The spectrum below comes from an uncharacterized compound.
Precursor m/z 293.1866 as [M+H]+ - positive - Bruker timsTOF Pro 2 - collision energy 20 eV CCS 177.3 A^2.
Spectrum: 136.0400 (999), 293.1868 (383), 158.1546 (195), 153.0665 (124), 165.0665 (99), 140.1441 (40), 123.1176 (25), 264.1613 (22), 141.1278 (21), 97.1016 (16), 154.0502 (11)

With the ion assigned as [M+H]+, the free molecule has mass 293.1866 - 1.0073 = 292.1793.
10 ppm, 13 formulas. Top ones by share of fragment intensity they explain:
C9H24N8OS -0.2 ppm, 21%
C13H25FN2O4 -1.8 ppm, 21%
C16H24N2O3 +2.2 ppm, 100%
C11H25ClN6O +5.1 ppm, 99%
C10H25N6O2P +5.7 ppm, 19%
The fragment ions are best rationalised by C16H24N2O3 (delta +2.2 ppm, RDBE 6).
Top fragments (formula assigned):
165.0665 C8H9N2O2+, loss of C8H16O
158.1546 C9H20NO+, loss of C7H5NO2
153.0665 C7H9N2O2+, loss of C9H16O
140.1441 C9H18N+, loss of C7H7NO3
136.0400 C7H6NO2+, loss of C9H19NO
Cleavage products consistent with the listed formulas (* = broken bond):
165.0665 *CNC(=O)c1c[nH]c(=O)cc1C
158.1546 *NCC1CCOC1C(C)(C)C
153.0665 *NC(=O)c1c[nH]c(=O)cc1C
136.0400 *C(=O)c1c[nH]c(=O)cc1C
Identified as Cc1cc(=O)[nH]cc1C(=O)NCC1CCOC1C(C)(C)C (molecular formula C16H24N2O3).
